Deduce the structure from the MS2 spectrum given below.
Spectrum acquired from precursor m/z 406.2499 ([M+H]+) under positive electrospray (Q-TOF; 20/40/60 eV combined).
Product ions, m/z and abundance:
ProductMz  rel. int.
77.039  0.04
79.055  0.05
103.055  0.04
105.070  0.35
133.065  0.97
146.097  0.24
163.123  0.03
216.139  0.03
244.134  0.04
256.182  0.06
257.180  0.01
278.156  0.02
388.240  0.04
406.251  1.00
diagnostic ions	77.039 = phenyl
formula	C25H31N3O2
groups	amide, benzene ring, pyridine, piperidine
smiles	Cc1cc(C)cc(C(=O)N2CCCC(C(=O)NCc3ccc4c(n3)CCCC4)C2)c1
